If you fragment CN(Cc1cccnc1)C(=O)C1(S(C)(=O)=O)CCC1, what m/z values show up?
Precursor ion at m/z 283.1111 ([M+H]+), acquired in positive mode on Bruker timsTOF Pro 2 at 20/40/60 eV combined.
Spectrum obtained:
Product m/z | 80.051 | 92.051 | 93.058 | 94.066 | 104.051 | 105.058 | 118.066 | 121.077 | 132.081 | 160.076 | 161.084 | 175.088 | 189.104 | 203.119 | 204.126 | 283.112
INTENSITY | 7 | 39 | 17 | 8 | 5 | 3 | 2 | 46 | 12 | 8 | 11 | 9 | 2 | 9 | 5 | 100
ann | C5H6N+ | C6H6N+ | C6H7N+ | C6H8N+ | C7H6N+ | C7H7N+ | - | C7H9N2+ | - | C10H10NO+ | C10H11NO+ | C10H11N2O+ | C11H13N2O+ | C12H15N2O+ | C12H16N2O+ | C13H19N2O3S+
Ion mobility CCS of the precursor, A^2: 160.9
